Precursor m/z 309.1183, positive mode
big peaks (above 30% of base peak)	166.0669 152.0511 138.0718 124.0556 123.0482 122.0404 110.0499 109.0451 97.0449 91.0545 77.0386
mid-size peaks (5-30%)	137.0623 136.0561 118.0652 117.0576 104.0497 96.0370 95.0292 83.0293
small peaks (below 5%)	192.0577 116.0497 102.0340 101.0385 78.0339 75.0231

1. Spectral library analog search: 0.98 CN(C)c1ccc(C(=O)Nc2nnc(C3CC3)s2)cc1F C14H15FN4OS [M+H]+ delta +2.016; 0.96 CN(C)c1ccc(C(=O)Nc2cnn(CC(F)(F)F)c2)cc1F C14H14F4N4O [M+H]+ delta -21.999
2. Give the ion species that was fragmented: [M+H]+
3. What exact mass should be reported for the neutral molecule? 308.1107
4. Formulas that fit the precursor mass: C8H17ClN8O3 (-0.6 ppm), C14H17FN4OS (+1.0 ppm), C16H18ClFN2O (+6.0 ppm), C15H26Cl2S (-7.2 ppm), C11H21N2O6P (-8.8 ppm); 44 CHNOPSFCl formulas within 10 ppm
5. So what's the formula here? C14H17FN4OS
6. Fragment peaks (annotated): 166.0669 C9H9FNO+; 152.0511 C8H7FNO+; 138.0718 C8H9FN+; 124.0556 C7H7FN+; 123.0482 C7H6FN+; 109.0451 C7H6F+; 97.0449 C6H6F+; 77.0386 C6H5+
7. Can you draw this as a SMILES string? CC(C)c1nnc(NC(=O)c2ccc(N(C)C)c(F)c2)s1
8. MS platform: Bruker timsTOF Pro 2
9. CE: 60 eV
10. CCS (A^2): 173.2
